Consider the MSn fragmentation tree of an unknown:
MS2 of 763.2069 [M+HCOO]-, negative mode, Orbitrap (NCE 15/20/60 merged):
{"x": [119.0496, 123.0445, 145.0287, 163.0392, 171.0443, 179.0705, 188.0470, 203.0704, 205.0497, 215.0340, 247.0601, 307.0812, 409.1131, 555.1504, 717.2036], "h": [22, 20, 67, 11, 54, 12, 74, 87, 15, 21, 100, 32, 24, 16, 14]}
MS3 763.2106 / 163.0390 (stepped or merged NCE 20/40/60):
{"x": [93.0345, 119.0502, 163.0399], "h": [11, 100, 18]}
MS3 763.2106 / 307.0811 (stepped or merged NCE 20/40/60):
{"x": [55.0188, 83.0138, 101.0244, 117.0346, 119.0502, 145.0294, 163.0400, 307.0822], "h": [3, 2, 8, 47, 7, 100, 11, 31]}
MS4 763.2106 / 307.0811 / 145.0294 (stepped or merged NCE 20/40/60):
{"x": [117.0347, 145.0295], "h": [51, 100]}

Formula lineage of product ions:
C35H39O19-, minus C26H32O16 gives C9H7O3-
C35H39O19-, minus C20H24O12 gives C15H15O7-, minus C6H10O5 gives C9H5O2-
Chemical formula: C34H38O17. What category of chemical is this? Organic oxygen compounds / Organooxygen compounds. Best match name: Aloenin B. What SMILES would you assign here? COc1cc(-c2c(C)cc(OC3OC(CO)C(O)C(O)C3O)cc2OC2OC(CO)C(O)C(O)C2OC(=O)C=Cc2ccc(O)cc2)oc(=O)c1. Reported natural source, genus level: Aloe.
